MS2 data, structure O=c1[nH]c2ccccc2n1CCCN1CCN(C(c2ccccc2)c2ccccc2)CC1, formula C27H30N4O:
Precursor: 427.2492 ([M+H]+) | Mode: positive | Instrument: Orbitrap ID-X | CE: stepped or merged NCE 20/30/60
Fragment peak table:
**s (>30%)** 167.0857 [C13H11+]
**m (5-30%)** 165.0700 [C13H9+] 152.0620
**w (<5%)** 166.0778 [C13H10+] 259.1560 [C14H19N4O+] 427.2516 [C27H31N4O+]
